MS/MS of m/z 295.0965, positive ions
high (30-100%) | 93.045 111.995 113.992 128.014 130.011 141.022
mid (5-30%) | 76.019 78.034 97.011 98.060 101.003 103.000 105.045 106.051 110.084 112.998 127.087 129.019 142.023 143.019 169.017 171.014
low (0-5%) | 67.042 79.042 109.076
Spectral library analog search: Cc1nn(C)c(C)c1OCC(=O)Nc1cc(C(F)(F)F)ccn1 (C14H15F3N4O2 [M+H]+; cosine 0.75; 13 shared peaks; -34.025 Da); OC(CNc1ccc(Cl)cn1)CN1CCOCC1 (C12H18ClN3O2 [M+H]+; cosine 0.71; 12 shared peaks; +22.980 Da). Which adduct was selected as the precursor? [M+H]+. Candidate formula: C13H15ClN4O2. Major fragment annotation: 141.022 C6H6ClN2+, 127.087 C6H11N2O+, 111.995 C5H3ClN+, 110.084 C6H10N2+, 105.045 C6H5N2+, 93.045 C5H5N2+, 78.034 C5H4N+, 76.019 C5H2N+. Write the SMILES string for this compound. Cc1nn(C)c(C)c1OCC(=O)Nc1ncccc1Cl. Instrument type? Bruker timsTOF Pro 2. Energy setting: 60 eV. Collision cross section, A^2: 168.6.
